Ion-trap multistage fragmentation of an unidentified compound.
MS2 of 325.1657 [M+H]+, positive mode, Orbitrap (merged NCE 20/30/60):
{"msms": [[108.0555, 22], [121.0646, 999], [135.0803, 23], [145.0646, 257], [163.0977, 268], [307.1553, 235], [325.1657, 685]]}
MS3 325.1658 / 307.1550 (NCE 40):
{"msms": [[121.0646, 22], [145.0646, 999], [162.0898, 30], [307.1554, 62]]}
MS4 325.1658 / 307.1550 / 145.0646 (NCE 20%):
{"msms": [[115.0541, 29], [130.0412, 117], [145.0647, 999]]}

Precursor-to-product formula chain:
C18H21N4O2+, minus H2O gives C18H19N4O+, minus C8H10N4 gives C10H9O+
Which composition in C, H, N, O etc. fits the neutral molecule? C18H20N4O2. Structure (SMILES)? CCc1nc2c(NC(=O)CCc3ccc(OC)cc3)cccn2n1. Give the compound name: N-{2-ETHYL-[1,2,4]TRIAZOLO[1,5-A]PYRIDIN-8-YL}-3-(4-METHOXYPHENYL)PROPANAMIDE.
